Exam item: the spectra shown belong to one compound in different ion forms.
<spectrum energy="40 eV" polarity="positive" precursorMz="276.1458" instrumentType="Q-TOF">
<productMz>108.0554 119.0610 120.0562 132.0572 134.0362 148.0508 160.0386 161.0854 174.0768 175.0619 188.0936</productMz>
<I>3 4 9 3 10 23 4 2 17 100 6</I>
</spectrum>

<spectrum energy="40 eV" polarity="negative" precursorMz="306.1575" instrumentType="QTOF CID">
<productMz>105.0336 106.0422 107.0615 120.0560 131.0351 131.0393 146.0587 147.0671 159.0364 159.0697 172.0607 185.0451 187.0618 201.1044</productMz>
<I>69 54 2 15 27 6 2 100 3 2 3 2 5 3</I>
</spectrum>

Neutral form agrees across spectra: 307.1647 from 276.1458 as [M+H-CH3OH]+, 307.1648 from 306.1575 as [M-H]-.
Question: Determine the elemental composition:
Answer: C14H21N5O3
Question: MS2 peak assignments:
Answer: from the [M-H]- precursor, 187.0618 C9H7N4O-, 147.0671 C7H7N4-, 131.0351 C6H3N4-, 120.0560 C6H6N3-
Question: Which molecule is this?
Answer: N-(1,4-dimethoxybutan-2-yl)-1'-methyl-1H,1'H-[3,4'-bipyrazole]-4-carboxamide
Question: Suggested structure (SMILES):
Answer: COCCC(COC)NC(=O)c1c[nH]nc1-c1cnn(C)c1
